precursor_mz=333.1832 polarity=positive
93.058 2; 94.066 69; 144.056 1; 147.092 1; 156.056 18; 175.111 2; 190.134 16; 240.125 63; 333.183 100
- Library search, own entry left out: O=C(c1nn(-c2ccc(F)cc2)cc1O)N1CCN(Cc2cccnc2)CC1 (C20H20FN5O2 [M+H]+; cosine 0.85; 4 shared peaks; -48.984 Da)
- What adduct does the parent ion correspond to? [M+H]+
- Formulas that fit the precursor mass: C16H29FN2S2 (+0.9 ppm), C21H23F3 (+2.2 ppm), C19H20N6 (+2.9 ppm), C15H26ClFN4O (-6.0 ppm), C16H26F2N2OS (+7.6 ppm); 35 CHNOPSFCl formulas within 10 ppm
- What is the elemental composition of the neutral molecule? C19H20N6
- Write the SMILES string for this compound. N#Cc1ccc2ncc(CN3CCN(Cc4cccnc4)CC3)n2c1
- Which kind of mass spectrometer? Bruker timsTOF Pro 2
- Which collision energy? 20 eV
